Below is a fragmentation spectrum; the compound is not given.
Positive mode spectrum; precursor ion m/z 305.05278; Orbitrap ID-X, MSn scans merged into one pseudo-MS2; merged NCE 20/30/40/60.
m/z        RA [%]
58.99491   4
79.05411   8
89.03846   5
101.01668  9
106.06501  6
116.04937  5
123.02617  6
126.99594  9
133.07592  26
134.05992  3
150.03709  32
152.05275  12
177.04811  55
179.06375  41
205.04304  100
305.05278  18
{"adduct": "[M+H]+", "neutral_mass": "304.0453", "precursor_ion": "C13H13N4OS2+", "fragments": "205.04304 C10H9N2OS+, 179.06375 C9H11N2S+, 177.04811 C9H9N2S+, 126.99594 C4H3N2OS+, 101.01668 C3H5N2S+", "formula": "C13H12N4OS2", "rdbe": "10", "smiles": "s1c(C(=O)Nc2nccs2)c(N)c2c(C)cc(C)nc12"}
